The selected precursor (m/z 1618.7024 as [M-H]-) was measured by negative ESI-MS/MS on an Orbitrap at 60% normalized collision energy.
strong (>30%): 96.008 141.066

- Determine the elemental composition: C72H101N17O26
- Elemental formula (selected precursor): C72H100N17O26-
- Superclass/class: Depsipeptides
- State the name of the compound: Daptomycin
- Structure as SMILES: CCCCCCCCCC(=O)NC(Cc1c[nH]c2ccccc12)C(=O)NC(CC(N)=O)C(=O)NC(CC(=O)O)C(=O)NC1C(=O)NCC(=O)NC(CCCN)C(=O)NC(CC(=O)O)C(=O)NC(C)C(=O)NC(CC(=O)O)C(=O)NCC(=O)NC(CO)C(=O)NC(C(C)CC(=O)O)C(=O)NC(CC(=O)c2ccccc2N)C(=O)OC1C
- Found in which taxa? Streptomyces filamentosus
